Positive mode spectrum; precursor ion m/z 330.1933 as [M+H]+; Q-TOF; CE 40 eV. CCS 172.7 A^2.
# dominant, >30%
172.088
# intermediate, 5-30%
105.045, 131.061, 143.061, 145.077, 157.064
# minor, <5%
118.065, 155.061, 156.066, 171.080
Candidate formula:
C17H23N5O2
Anyone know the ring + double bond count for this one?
9
Detected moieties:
amide; alcohol; tertiary amine; pyridine; piperidine; pyrazole
Structure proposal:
n1cccc(-c2nn(C)cc2CN2CCCC(O)(CC(N)=O)C2)c1
